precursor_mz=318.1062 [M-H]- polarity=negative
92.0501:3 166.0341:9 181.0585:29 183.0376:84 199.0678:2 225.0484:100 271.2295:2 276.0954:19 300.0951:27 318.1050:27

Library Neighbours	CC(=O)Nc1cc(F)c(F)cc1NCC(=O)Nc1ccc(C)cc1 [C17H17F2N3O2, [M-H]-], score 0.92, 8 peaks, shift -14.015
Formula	C16H15F2N3O2
Fragments	300.0951 C16H12F2N3O-, 276.0954 C14H12F2N3O-, 225.0484 C10H7F2N2O2-, 183.0376 C8H5F2N2O-, 181.0585 C9H7F2N2-, 166.0341 C8H4F2N2-
Neutral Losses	H2O (water) to 300.0951, C2H2O (ketene) to 276.0954
Groups	amide, aniline nitrogen, benzene ring, aryl fluoride
Smiles	C(Nc1cc(F)c(F)cc1NC(C)=O)C(=O)Nc1ccccc1
Name	2-[(2-acetamido-4,5-difluorophenyl)amino]-N-phenylacetamide
Instrument	Bruker timsTOF Pro 2
Collision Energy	20 eV
Ccs	180.4
